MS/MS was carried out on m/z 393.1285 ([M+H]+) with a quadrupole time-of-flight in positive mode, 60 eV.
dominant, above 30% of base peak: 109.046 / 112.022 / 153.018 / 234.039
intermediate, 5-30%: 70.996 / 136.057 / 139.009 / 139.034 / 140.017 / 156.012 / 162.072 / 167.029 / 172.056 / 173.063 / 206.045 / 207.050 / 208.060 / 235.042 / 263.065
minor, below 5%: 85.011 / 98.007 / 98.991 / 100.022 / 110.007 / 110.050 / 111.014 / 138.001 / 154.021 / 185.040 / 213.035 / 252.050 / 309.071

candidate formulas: C21H25ClO3S (-0.2 ppm), C19H21FN2O4S (+1.6 ppm), C12H24ClF2N4O4P (+5.2 ppm), C13H21ClF4N4O3 (-6.6 ppm); 162 CHNOPSFCl formulas within 10 ppm
formula: C19H21FN2O4S
fragments: 309.071 C14H14FN2O3S+, 263.065 C13H12FN2OS+, 234.039 C12H9FNOS+, 153.018 C7H5O4+, 140.017 C6H6NOS+, 109.046 C7H6F+
smiles: Cc1nc(Cc2ccc(F)cc2)sc1C(=O)N(CC(=O)O)C1CCOCC1
name: 2-(1-{2-[(4-fluorophenyl)methyl]-4-methyl-1,3-thiazol-5-yl}-N-(oxan-4-yl)formamido)acetic acid
